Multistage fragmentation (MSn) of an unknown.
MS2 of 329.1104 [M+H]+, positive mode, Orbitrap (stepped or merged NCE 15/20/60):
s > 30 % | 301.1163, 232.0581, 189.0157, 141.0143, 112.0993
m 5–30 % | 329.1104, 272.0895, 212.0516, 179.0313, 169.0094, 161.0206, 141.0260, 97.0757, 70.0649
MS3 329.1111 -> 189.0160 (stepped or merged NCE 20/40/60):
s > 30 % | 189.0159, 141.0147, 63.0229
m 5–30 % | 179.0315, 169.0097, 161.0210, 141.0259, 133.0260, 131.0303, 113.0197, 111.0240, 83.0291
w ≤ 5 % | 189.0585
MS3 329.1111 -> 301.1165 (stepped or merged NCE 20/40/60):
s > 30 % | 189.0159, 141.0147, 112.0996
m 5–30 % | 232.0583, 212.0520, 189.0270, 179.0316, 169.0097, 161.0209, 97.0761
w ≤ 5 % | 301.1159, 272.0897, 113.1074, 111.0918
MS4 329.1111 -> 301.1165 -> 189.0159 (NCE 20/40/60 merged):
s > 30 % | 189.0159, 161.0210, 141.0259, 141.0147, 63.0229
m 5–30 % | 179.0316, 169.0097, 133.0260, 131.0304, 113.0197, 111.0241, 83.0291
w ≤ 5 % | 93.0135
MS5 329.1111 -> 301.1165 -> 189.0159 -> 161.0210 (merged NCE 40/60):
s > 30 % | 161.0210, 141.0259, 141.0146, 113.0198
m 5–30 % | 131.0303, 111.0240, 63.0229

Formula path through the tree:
C15H16F3N2O3+ -(C7H12N2O)-> C8H4F3O2+
C15H16F3N2O3+ -(CO)-> C14H16F3N2O2+ -(C6H12N2)-> C8H4F3O2+ -(CO)-> C7H4F3O+
- Anyone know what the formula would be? C15H15F3N2O3
- Translate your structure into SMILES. O=C(c1cc(O)ccc1C(F)(F)F)N1CCN(C2CC2)C(=O)C1
